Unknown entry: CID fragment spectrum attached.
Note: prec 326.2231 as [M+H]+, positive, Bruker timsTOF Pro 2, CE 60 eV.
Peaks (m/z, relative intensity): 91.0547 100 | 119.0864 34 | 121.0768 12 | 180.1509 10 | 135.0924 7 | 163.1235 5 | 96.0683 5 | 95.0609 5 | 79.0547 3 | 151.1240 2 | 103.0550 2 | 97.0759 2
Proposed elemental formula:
C20H27N3O
Which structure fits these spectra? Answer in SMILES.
Cn1ccnc1CC1CCCN(C(=O)C(C)(C)c2ccccc2)C1
